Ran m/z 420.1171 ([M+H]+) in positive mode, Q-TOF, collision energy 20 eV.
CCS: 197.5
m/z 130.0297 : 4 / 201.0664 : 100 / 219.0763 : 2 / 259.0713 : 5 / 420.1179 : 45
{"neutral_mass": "419.1093", "candidate_formulas": "C20H16F3N3O4 (+1.3 ppm), C13H21F3N3O7P (+6.9 ppm), C15H14F5N7O2 (-7.4 ppm), C17H20ClF2N3O5 (+9.2 ppm); 205 CHNOPSFCl formulas within 10 ppm", "formula": "C20H16F3N3O4", "smiles": "CCn1nc(C(=O)OCC(=O)Nc2ccccc2C(F)(F)F)c2ccccc2c1=O"}
